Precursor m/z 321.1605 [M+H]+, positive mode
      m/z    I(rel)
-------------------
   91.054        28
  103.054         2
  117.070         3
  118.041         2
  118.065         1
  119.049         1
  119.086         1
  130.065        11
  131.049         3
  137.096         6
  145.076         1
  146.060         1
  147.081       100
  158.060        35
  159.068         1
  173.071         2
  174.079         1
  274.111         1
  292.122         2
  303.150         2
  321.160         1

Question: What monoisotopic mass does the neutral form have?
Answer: 320.1525
Question: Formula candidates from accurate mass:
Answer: C13H20N8S (+0.2 ppm), C20H20N2O2 (+2.3 ppm), C18H25O3P (-2.8 ppm), C12H24F4N2OS (-4.1 ppm), C14H22F2N2O4 (-4.8 ppm); 20 CHNOPSFCl formulas within 5 ppm
Question: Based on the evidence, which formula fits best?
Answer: C20H20N2O2
Question: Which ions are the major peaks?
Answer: 158.060 C10H8NO+, 147.081 C10H11O+, 131.049 C9H7O+, 130.065 C9H8N+, 117.070 C9H9+, 91.054 C7H7+
Question: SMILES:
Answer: CCCc1ccc(C(=O)NCc2ccc(-c3ccoc3)nc2)cc1
Question: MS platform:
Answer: Orbitrap ID-X
Question: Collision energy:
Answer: 60% (normalized)
